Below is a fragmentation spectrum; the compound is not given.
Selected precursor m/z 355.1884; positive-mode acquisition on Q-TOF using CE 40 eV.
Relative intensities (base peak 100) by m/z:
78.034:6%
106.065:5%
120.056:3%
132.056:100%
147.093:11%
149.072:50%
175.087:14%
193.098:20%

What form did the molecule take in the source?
[M+H]+
Determine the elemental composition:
C18H22N6O2
Which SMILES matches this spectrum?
CC1Cc2c(nn(C)c2C(=O)N(C)Cc2nnc3ccccn23)C(C)O1
